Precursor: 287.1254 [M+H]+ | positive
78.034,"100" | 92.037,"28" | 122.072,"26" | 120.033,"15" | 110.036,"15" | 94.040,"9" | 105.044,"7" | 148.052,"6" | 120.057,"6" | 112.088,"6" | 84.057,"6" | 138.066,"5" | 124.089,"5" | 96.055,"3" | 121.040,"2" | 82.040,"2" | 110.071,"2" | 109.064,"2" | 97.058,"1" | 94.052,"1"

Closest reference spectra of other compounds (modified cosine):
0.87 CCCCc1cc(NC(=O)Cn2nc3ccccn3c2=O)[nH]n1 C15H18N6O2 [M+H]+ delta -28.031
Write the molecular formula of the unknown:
C13H14N6O2
Assign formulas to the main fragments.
122.072 C6H8N3+, 110.036 C4H4N3O+, 94.040 C4H4N3+, 92.037 C5H4N2+, 78.034 C5H4N+
Structural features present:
amide; pyridine; pyrazole
Putative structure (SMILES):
CCc1cc(NC(=O)Cn2nc3ccccn3c2=O)[nH]n1
Name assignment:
N-(3-ethyl-1H-pyrazol-5-yl)-2-{3-oxo-2H,3H-[1,2,4]triazolo[4,3-a]pyridin-2-yl}acetamide
Instrument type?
Bruker timsTOF Pro 2
Which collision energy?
60 eV
CCS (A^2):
168.3
